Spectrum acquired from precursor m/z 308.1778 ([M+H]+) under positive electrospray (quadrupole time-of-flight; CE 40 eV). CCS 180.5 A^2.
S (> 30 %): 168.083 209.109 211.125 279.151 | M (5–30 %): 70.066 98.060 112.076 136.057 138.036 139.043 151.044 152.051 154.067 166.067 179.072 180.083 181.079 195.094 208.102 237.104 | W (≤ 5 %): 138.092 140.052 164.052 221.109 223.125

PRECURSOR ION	C16H23FN3O2+
DIAGNOSTIC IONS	70.066 = pyrrolinium (proline/pyrrolidine immonium)
FORMULA	C16H22FN3O2
RDBE	7
SMILES	O=C(C1CCNC1)N1CCN(c2ccc(F)cc2OC)CC1
NAME	1-(4-fluoro-2-methoxyphenyl)-4-(pyrrolidine-3-carbonyl)piperazine
